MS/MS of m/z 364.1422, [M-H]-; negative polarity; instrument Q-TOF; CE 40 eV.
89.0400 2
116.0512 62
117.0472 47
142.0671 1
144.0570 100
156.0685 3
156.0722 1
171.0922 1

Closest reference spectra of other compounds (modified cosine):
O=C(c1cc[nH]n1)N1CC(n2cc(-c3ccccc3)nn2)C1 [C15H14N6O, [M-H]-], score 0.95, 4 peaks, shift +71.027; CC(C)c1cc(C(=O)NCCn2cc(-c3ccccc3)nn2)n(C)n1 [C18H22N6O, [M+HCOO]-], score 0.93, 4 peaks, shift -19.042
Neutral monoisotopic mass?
365.1488
Which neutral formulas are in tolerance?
C18H27Cl2F2N (+1.7 ppm), C19H19N5O3 (+1.9 ppm), C9H26ClFN7O3P (-3.4 ppm), C14H25F2N5S2 (-6.8 ppm); 73 CHNOPSFCl formulas within 10 ppm
Top-ranked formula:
C19H19N5O3
Predicted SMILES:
CC(NC(=O)c1ccoc1)C(=O)N1CC(n2cc(-c3ccccc3)nn2)C1
